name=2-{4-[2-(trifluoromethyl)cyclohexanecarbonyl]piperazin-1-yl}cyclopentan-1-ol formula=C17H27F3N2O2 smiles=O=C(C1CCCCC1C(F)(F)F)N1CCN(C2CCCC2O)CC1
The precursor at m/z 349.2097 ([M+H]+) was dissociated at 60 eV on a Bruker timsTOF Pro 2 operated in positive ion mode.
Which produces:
mz = 67.055; 87.092; 91.055; 103.036; 109.046; 111.061; 131.067; 171.149
I(rel) = 125; 162; 234; 111; 553; 999; 695; 85
assignment = C5H7+; C4H11N2+; -; C5H5F2+; -; -; C7H9F2+; C9H19N2O+
CCS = 179.1
